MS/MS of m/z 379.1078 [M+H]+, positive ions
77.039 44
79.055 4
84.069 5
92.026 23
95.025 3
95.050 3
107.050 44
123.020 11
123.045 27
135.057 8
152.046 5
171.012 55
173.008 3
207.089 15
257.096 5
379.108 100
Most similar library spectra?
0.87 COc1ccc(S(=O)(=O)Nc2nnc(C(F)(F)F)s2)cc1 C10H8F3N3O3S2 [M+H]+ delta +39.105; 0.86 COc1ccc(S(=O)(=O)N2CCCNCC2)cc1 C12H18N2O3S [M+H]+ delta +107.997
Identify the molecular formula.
C16H18N4O5S
Deduce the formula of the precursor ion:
C16H19N4O5S+
What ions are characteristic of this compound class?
77.039 = phenyl
Identify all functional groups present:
amide; methoxy; sulfonamide; benzene ring; piperazine
Give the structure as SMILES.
COc1ccc(S(=O)(=O)N2CCN(C(=O)c3ccc(=O)[nH]n3)CC2)cc1
Instrument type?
Bruker timsTOF Pro 2
CE:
20/40/60 eV combined
Collision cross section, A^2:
184.2
